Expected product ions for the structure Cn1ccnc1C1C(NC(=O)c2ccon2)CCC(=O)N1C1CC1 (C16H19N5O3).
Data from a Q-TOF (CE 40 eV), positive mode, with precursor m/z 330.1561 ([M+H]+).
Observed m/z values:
strong (>30%): 176.0821 [C9H10N3O+] 204.0771 [C10H10N3O2+]
medium (5-30%): 83.0609 [C4H7N2+] 95.0608 [C5H7N2+] 96.0084 [C4H2NO2+] 96.0685 [C5H8N2+] 148.0874 [C8H10N3+] 245.1039 [C12H13N4O2+]
